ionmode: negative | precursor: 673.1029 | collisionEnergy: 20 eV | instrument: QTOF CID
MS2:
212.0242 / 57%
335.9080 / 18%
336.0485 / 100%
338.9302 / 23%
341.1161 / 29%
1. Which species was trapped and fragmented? [2M-H]-
2. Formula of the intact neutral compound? C13H16BrN5O
3. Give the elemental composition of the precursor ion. C26H31Br2N10O2-
4. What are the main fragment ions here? 336.0485 C13H15BrN5O-
